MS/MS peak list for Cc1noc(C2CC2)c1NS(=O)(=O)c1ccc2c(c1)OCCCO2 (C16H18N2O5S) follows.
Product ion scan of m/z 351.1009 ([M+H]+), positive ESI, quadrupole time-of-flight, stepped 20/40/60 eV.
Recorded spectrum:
m/z,Abund
77.039,12
91.055,11
93.070,5
107.013,72
121.029,7
138.079,18
149.060,88
165.056,16
177.066,15
197.027,22
213.022,100
351.102,17
